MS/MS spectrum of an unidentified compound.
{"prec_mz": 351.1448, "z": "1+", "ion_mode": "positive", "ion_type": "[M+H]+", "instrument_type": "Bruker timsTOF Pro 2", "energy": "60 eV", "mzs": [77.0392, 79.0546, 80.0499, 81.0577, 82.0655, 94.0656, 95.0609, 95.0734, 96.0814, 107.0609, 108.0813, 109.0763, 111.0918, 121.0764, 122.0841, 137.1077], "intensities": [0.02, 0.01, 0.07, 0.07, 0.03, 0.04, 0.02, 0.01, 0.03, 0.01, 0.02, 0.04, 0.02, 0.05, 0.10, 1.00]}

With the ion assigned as [M+H]+, the free molecule has mass 351.1448 - 1.0073 = 350.1375.
There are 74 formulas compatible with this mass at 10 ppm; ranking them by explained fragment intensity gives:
C17H20F2N4S -0.4 ppm, 100%
C11H22N6O5S +0.8 ppm, 100%
C19H18N4O3 -1.0 ppm, 100%
C14H19ClN8O +1.4 ppm, 100%
C14H18F4N4O2 +2.7 ppm, 100%
Fragment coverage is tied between C14H18F4N4O2 and C19H18N4O3; the assignment is C14H18F4N4O2 (+2.7 ppm, RDBE 6).
Main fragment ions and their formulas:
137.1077 C8H13N2+, loss of C6H6F4N2O2
122.0841 C7H10N2+, loss of C7H9F4N2O2
121.0764 C7H9N2+, loss of C7H10F4N2O2
109.0763 C6H9N2+, loss of C8H10F4N2O2
80.0499 C5H6N+, loss of C9H13F4N3O2
The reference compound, Cc1nn(C)c(C)c1C(C)c1nc(COCC(F)(F)C(F)F)no1, has the formula C14H18F4N4O2.
